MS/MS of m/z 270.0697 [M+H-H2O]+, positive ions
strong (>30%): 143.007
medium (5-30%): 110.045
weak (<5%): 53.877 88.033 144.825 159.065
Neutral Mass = 287.0724
Formula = C13H15ClFNO3
Name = 3-[2-(2-chloro-6-fluorophenyl)acetamido]-2,2-dimethylpropanoic acid
Smiles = CC(C)(CNC(=O)Cc1c(F)cccc1Cl)C(=O)O
Instrument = Bruker timsTOF Pro 2
Collision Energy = 40 eV
Ccs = 158.7
